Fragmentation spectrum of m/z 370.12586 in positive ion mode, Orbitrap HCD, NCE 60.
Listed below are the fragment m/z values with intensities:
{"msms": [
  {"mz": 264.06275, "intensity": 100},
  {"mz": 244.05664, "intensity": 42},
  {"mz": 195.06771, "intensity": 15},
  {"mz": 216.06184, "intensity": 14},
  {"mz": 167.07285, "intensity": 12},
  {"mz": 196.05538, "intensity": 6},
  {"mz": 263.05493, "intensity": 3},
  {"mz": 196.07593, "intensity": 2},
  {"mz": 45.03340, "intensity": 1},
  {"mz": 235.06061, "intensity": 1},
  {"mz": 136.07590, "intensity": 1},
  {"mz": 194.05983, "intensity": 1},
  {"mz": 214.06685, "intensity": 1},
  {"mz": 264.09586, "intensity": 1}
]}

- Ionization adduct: [M+H]+
- Empirical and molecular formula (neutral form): C18H18F3NO4
- Chemical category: Benzenoids > Benzene and substituted derivatives > Benzoic acids and derivatives
- Identify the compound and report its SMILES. O=C(OCCOCCO)c1ccccc1Nc1cccc(C(F)(F)F)c1
- State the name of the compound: Etofenamate
